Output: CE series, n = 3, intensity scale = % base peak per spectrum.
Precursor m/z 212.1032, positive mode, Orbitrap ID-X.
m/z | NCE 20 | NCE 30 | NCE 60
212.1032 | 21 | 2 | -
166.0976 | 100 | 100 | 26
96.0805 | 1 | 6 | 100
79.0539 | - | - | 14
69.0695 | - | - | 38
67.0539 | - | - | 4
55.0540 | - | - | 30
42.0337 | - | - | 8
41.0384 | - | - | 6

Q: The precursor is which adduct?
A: [M+H]+
Q: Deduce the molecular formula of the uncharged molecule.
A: C9H13N3O3
Q: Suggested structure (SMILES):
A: O=C(O)Cn1nc2n(c1=O)CCCCC2
